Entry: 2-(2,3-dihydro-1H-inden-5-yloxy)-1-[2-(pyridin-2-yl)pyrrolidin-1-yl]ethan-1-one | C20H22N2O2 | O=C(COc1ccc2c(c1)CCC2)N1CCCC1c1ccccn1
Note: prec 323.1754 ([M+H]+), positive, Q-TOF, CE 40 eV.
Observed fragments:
132.0811|100.0 (C9H10N+)
189.1027|82.1 (C11H13N2O+)
147.0919|69.4 (C9H11N2+)
93.0575|63.2 (C6H7N+)
130.0654|42.0 (C9H8N+)
117.0576|34.0 (C8H7N+)
133.0786|27.9
149.1076|19.2 (C9H13N2+)
80.0497|16.2 (C5H6N+)
117.0702|15.7 (C9H9+)
161.1075|15.3 (C10H13N2+)
119.0840|13.6 (C9H11+)
120.0814|13.3 (C8H10N+)
147.0802|12.1 (C10H11O+)
106.0654|11.6 (C7H8N+)
120.0445|11.6 (C7H6NO+)
70.0655|8.5 (C4H8N+)
91.0545|8.4 (C7H7+)
134.0601|7.5 (C8H8NO+)
161.0709|7.1 (C9H9N2O+)
Collision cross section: 175.0
